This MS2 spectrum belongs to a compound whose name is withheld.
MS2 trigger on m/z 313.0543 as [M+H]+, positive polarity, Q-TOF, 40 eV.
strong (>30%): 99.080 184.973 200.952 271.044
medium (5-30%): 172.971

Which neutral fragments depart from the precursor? C2H2O (ketene) to 271.044
Empirical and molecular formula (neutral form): C13H17BrN2O2
Structure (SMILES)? C(C1CCOCC1)N(C(C)=O)c1ccc(Br)cn1
